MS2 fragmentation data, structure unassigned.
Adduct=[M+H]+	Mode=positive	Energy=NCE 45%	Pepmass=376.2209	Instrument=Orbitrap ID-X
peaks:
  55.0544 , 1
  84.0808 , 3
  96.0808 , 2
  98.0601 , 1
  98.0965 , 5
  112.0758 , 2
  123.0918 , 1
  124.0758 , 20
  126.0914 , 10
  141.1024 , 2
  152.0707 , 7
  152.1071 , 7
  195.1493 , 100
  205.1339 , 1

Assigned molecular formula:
C18H28F3N3O2
Inferred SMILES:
C1CC(C(F)(F)F)CN(C(=O)CN2CCCC(C(=O)NCC3CC3)C2)C1
